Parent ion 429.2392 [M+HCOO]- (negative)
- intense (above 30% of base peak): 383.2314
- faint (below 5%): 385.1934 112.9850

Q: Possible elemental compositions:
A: C23H32N2O3 (-0.8 ppm), C15H36N4O5S (+0.9 ppm), C23H35ClF2 (+3.8 ppm); 21 CHNOPSFCl formulas within 5 ppm
Q: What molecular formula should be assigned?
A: C23H32N2O3
Q: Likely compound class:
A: Isoindoles
Q: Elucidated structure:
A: CC1CCC2C(C)(C)C(O)CCC2(C)C12Cc1c(O)cc3c(c1O2)C(N)=NC3
Q: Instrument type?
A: Orbitrap ID-X
Q: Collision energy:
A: NCE 20%
